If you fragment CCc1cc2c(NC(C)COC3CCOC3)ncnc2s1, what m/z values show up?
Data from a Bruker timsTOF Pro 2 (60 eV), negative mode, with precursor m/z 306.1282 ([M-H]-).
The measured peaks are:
strong (>30%): 161.0167 [C8H5N2S-] 162.0145 [C7H4N3S-] 163.0209 176.0277 [C8H6N3S-] 188.0290 [C9H6N3S-] 202.0437 [C10H8N3S-]
medium (5-30%): 101.0148 102.0349 117.0456 135.0021 [C6H3N2S-] 136.0099 [C6H4N2S-] 136.0215 143.0614 150.0243 [C7H6N2S-] 161.0040 164.0284 [C7H6N3S-] 168.0546 175.0340 [C9H7N2S-] 178.0414 178.0466
